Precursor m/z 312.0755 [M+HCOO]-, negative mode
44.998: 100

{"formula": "C12H14ClN3O2", "name": "(1S,2S,4R)-4-(4-Chloro-7H-pyrrolo[2,3-d]pyrimidin-7-yl)-2-(hydroxymethyl)cyclopentan-1-ol", "smiles": "OCC1CC(n2ccc3c(Cl)ncnc32)CC1O", "instrument": "Orbitrap ID-X", "collision_energy": "NCE 20%"}
